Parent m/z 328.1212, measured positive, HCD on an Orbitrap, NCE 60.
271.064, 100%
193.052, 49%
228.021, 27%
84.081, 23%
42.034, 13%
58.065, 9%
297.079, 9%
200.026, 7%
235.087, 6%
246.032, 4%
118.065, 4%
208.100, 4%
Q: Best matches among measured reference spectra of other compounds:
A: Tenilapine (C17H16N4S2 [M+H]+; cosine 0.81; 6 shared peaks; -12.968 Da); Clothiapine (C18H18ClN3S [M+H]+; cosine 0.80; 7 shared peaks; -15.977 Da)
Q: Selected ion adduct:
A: [M+H]+
Q: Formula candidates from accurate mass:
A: C18H18ClN3O (+0.3 ppm), C13H23F2NO2S2 (+0.3 ppm), C15H21NO5S (-0.4 ppm), C13H15F2N5O3 (-1.1 ppm), C10H16F3N5O4 (-4.6 ppm); 24 CHNOPSFCl formulas within 5 ppm
Q: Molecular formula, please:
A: C18H18ClN3O
Q: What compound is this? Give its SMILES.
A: CN1CCN(C2=Nc3ccccc3Oc3ccc(Cl)cc32)CC1
Q: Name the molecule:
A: loxapine
